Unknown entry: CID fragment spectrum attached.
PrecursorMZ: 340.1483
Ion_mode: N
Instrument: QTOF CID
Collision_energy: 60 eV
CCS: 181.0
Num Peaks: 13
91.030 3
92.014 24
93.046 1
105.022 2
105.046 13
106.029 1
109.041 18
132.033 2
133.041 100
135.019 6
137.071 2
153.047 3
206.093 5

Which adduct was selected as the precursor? [M-H]-
Note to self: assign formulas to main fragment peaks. 206.093 C10H12N3O2-, 153.047 C7H6FN2O-, 135.019 C6H3N2O2-, 133.041 C7H5N2O-, 109.041 C5H5N2O-, 105.046 C6H5N2-, 92.014 C5H2NO-
m/z 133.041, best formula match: C7H5N2O-
Predicted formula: C16H21F2N3O3
Unsaturation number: 7
Substructure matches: amide, pyridine, pyrrolidine
Output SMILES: CCCC(=O)N1CCCC1C(=O)Nc1cccc(OCC(F)F)n1
Q: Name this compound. 1-butanoyl-N-[6-(2,2-difluoroethoxy)pyridin-2-yl]pyrrolidine-2-carboxamide
